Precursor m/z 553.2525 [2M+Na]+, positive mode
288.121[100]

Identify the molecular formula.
C14H19NO4
Parent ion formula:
C28H38N2NaO8+
Annotated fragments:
288.121 C14H19NNaO4+
Instrument:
Bruker timsTOF Pro 2
Energy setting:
20 eV
Collision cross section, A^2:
235.0
